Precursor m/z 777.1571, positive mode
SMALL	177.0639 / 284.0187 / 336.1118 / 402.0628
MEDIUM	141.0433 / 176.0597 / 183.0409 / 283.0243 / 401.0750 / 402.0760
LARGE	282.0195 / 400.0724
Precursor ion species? [2M+Na]+. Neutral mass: 377.0834. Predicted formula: C20H15N3O3S. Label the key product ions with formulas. 400.0724 C20H15N3NaO3S+. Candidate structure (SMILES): O=S(=O)(Nc1nnc(-c2ccccc2)o1)c1ccccc1-c1ccccc1. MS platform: Bruker timsTOF Pro 2. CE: 60 eV. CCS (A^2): 265.4.
